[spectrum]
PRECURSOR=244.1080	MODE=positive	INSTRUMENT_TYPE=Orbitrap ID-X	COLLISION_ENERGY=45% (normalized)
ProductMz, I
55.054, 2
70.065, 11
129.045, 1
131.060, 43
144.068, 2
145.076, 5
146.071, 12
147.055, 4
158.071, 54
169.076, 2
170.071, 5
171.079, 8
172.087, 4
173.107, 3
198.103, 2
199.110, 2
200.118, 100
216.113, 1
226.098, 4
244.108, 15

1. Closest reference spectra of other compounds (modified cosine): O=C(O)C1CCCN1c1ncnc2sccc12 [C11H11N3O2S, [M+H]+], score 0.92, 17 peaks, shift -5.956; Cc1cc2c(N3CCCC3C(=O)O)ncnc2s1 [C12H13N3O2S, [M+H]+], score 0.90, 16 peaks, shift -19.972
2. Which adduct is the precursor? [M+H]+
3. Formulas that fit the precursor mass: C13H13N3O2 (-0.2 ppm), C5H15ClFN7O (-1.4 ppm), C10H17ClF3N (+2.3 ppm), C8H16F3N3S (-4.0 ppm); 7 CHNOPSFCl formulas within 5 ppm
4. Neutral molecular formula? C13H13N3O2
5. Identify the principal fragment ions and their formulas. 200.118 C12H14N3+; 172.087 C10H10N3+; 171.079 C10H9N3+; 170.071 C10H8N3+; 158.071 C9H8N3+; 146.071 C8H8N3+; 131.060 C8H7N2+; 70.065 C4H8N+
6. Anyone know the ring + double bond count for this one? 9
7. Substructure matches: carboxylic acid; benzene ring; pyrrolidine; pyrimidine
8. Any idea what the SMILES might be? O=C(O)C1CCCN1c1ncnc2ccccc12
